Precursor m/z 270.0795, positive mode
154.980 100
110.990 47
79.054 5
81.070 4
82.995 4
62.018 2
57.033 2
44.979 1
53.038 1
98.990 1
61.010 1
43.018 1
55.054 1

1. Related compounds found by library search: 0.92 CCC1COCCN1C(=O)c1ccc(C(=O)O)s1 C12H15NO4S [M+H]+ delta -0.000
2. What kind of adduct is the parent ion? [M+H]+
3. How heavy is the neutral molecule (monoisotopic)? 269.0722
4. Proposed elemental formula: C12H15NO4S
5. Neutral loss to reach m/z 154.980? C6H13NO
6. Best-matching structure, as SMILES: C1OCCCC1CNC(=O)c1ccc(C(=O)O)s1
7. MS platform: Orbitrap ID-X
8. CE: NCE 60
